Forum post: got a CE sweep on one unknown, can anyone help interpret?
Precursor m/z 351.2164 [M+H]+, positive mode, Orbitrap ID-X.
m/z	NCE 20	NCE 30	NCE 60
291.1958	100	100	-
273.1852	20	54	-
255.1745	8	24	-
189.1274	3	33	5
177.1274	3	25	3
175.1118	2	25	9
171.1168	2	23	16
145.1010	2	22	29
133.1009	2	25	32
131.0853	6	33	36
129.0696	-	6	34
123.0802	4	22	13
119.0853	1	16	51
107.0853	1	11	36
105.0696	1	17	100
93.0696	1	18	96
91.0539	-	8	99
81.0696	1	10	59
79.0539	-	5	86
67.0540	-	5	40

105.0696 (C8H9+) becomes the base peak at high energy, while 291.1958 (C18H27O3+) holds that role at low energy.
Q: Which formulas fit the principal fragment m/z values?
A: 291.1958 C18H27O3+, 273.1852 C18H25O2+, 255.1745 C18H23O+, 189.1274 C13H17O+, 177.1274 C12H17O+, 175.1118 C12H15O+, 171.1168 C13H15+, 145.1010 C11H13+
Q: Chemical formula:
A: C20H30O5
Q: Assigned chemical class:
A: Fatty acids and conjugates
Q: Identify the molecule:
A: 4-acetyloxy-8-(3-oxo-2-pent-2-enylcyclopenten-1-yl)octanoic acid
Q: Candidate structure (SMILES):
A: CCC=CCC1=C(CCCCC(CCC(=O)O)OC(C)=O)CCC1=O
